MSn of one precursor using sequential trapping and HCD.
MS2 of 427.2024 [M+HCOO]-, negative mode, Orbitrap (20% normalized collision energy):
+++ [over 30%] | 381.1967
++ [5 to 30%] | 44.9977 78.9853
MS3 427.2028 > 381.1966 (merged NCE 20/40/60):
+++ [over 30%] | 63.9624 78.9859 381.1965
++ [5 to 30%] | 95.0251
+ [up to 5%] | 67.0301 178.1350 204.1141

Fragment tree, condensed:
C19H31N4O5S- -(CH2O2)-> C18H29N4O3S-
Formula	C18H30N4O3S
Smiles	Cn1cc(NC(=O)N2CCCC(CS(C)(=O)=O)C2)c(C2CCCCC2)n1
